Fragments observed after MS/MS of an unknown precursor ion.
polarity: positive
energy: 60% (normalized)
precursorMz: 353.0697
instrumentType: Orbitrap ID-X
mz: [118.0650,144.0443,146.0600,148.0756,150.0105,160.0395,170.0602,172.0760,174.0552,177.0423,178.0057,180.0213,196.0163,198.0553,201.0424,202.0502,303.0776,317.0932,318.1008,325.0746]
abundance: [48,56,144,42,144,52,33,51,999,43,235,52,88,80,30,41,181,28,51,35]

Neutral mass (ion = [M+H]+): 353.0697 - 1.0073 = 352.0624 Da.
Formula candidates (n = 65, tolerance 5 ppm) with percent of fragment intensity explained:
C16H14ClFN2O4 -0.5 ppm, 100%
C12H13ClN8OS +0.8 ppm, 100%
C10H15ClFN6O3P +2.4 ppm, 100%
C19H13ClN2O3 +2.7 ppm, 100%
Tied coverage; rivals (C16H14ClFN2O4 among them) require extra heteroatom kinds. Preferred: C19H13ClN2O3, +2.7 ppm, RDBE 14.
What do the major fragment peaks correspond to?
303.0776 C18H11N2O3+, loss of CH3Cl
178.0057 C9H5ClNO+, loss of C10H9NO2
174.0552 C10H8NO2+, loss of C9H6ClNO
150.0105 C8H5ClN+, loss of C11H9NO3
146.0600 C9H8NO+, loss of C10H6ClNO2
Matched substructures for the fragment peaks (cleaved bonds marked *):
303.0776 *c1ccc(NC2=CC(=O)c3c(c4cc(O)ccc4n3*)C2=O)cc1
150.0105 *C=C(*)Nc1ccc(Cl)cc1
146.0600 *c1c(*)n(C)c2ccc(O)cc12
Assigned: Antifungal agent 1 / C19H13ClN2O3 / Cn1c2c(c3cc(O)ccc31)C(=O)C(Nc1ccc(Cl)cc1)=CC2=O
